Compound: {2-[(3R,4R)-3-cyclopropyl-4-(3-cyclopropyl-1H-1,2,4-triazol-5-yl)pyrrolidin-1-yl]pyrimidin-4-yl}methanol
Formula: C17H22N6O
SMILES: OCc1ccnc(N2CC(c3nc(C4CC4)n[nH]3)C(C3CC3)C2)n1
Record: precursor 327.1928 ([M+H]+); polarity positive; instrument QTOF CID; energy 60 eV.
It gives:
- pk 81.047 44 (C4H5N2+)
- pk 93.045 55 (C5H5N2+)
- pk 120.056 57 (C6H6N3+)
- pk 123.080 33
- pk 131.061 32 (C8H7N2+)
- pk 136.088 46 (C7H10N3+)
- pk 146.072 43 (C8H8N3+)
- pk 148.088 62 (C8H10N3+)
- pk 158.072 35 (C9H8N3+)
- pk 160.088 69 (C9H10N3+)
- pk 171.080 100
- pk 174.104 55 (C10H12N3+)
